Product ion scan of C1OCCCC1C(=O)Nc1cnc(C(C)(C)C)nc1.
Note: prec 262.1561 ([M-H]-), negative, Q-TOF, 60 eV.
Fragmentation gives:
99.045 6
107.062 8
134.073 100
135.080 29
150.103 27
158.071 2
160.050 2
162.067 2
188.085 3
246.125 33
